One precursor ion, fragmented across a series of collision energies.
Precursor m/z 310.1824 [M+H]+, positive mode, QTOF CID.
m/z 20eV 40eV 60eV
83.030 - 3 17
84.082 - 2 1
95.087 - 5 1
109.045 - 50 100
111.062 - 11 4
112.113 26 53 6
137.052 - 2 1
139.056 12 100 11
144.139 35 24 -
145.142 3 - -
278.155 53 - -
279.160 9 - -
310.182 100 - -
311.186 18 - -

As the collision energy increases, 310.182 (C17H25FNO3+) gives way to 109.045 (C7H6F+) as the dominant ion.
Which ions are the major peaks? 278.155 C16H21FNO2+, 144.139 C8H18NO+, 139.056 C8H8FO+, 112.113 C7H14N+, 111.062 C7H8F+, 109.045 C7H6F+, 83.030 C5H4F+. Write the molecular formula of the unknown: C17H24FNO3. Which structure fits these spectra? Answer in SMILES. COCC1CCCCN(C(=O)Cc2cc(F)ccc2OC)C1.
